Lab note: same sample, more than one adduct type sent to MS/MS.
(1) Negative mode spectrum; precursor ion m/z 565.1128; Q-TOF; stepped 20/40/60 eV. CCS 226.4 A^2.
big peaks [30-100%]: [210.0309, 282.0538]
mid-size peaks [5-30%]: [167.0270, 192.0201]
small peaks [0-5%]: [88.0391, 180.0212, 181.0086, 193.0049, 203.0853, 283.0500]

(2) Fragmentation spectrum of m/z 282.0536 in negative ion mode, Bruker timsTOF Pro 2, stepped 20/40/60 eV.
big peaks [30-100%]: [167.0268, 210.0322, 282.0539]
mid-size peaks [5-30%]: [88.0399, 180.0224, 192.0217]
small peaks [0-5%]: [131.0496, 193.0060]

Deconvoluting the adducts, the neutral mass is 283.0600 from 565.1128 as [2M-H]-; 283.0609 from 282.0536 as [M-H]-.
Formula: C13H14ClNO4
Peak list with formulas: from the [M-H]- precursor, 210.0322 C10H9ClNO2-; 192.0217 C10H7ClNO-; 180.0224 C9H7ClNO-; 167.0268 C9H8ClO-; 88.0399 C3H6NO2-
Assigned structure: O=C(O)CCNC(=O)C1COc2ccc(Cl)cc2C1
